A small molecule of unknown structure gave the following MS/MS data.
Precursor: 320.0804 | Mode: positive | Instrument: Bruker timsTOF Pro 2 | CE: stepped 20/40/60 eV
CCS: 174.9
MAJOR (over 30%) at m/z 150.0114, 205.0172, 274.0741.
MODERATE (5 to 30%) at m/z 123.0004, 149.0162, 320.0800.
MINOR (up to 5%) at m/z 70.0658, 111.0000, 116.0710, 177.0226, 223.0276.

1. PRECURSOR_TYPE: [M+H]+
2. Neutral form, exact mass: 319.0724
3. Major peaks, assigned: 274.0741 C14H13ClN3O+; 205.0172 C10H6ClN2O+; 177.0226 C9H6ClN2+; 70.0658 C4H8N+
4. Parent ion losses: CH2O2 (formic acid (or H2O + CO)) to 274.0741
5. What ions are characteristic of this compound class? 70.0658 = pyrrolinium (proline/pyrrolidine immonium)
6. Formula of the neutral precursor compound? C15H14ClN3O3
7. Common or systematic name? (2R)-1-[3-(4-chlorophenyl)-1H-pyrazole-5-carbonyl]pyrrolidine-2-carboxylic acid
8. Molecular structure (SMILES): O=C(O)C1CCCN1C(=O)c1cc(-c2ccc(Cl)cc2)n[nH]1
